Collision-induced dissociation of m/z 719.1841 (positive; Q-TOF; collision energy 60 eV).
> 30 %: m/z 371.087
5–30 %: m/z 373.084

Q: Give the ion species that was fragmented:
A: [2M+Na]+
Q: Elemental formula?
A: C17H20N2O2S2
